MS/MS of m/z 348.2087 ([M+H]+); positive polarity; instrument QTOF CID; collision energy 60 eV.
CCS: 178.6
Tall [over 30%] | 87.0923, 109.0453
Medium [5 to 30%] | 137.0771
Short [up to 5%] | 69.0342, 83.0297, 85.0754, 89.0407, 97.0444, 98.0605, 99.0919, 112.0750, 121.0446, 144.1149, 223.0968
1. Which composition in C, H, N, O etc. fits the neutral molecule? C19H26FN3O2
2. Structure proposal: CC(C)(NCC(=O)N1CCN(C(=O)C2CC2)CC1)c1cccc(F)c1
3. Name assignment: 1-(4-cyclopropanecarbonylpiperazin-1-yl)-2-{[2-(3-fluorophenyl)propan-2-yl]amino}ethan-1-one
